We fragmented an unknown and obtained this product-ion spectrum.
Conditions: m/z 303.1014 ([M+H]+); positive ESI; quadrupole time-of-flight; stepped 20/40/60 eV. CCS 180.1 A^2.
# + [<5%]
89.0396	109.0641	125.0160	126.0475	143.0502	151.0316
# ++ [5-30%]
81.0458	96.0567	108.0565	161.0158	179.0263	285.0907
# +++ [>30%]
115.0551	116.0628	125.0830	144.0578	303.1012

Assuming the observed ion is [M+H]+, M is 303.1014 - 1.0073 = 302.0941 Da.
Elemental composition C15H15ClN4O (+2.3 ppm, RDBE 10), picked from 58 formulas within 10 ppm.
Candidate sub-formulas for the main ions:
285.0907 C15H14ClN4+, loss of water (H2O)
179.0263 C10H8ClO+, loss of C5H8N4
161.0158 C10H6Cl+, loss of C5H10N4O
125.0830 C5H9N4+, loss of C10H7ClO
116.0628 C9H8+, loss of C6H8ClN4O
115.0551 C9H7+, loss of C6H9ClN4O
108.0565 C5H6N3+, loss of C10H10ClNO
96.0567 C4H6N3+, loss of C11H10ClNO
81.0458 C4H5N2+, loss of C11H11ClN2O
Candidate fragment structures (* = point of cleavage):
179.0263 *C(=O)C1CC1c1cccc(Cl)c1
125.0830 *NCc1nccc(N)n1
116.0628 *c1cccc(C2CC2*)c1
115.0551 *c1cccc(C2CC2*)c1
With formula C15H15ClN4O, the structure that explains the spectrum is Nc1ccnc(CNC(=O)C2CC2c2cccc(Cl)c2)n1.
